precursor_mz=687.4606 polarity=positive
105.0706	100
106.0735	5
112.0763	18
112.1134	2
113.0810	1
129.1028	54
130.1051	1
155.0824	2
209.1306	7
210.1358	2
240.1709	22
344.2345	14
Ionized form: [2M+H]+. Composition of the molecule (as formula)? C20H29N3O2. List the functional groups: lactam; urea; benzene ring. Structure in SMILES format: CC(c1ccccc1)N(CC1CCC1)C(=O)NC1CCC(=O)N(C)C1. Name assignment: 1-(cyclobutylmethyl)-3-(1-methyl-6-oxopiperidin-3-yl)-1-(1-phenylethyl)urea. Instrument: Bruker timsTOF Pro 2. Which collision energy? 60 eV. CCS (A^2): 268.6.
